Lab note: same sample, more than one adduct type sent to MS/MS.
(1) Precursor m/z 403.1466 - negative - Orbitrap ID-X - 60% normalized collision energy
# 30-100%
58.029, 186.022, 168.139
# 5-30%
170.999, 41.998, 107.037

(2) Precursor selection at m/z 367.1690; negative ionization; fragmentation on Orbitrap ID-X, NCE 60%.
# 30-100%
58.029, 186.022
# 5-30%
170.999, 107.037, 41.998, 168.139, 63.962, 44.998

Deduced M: 368.1772 from 403.1466 as [M+Cl]-, 368.1763 from 367.1690 as [M-H]-.
FORMULA	C18H28N2O4S
FRAGMENTS	from the [M-H]- precursor, 186.022 C7H8NO3S-, 170.999 C6H5NO3S-, 107.037 C6H5NO-, 58.029 C2H4NO-, 41.998 CNO-
SMILES	COc1ccc(S(=O)(=O)NCCC(=O)NC2CCCCCCC2)cc1
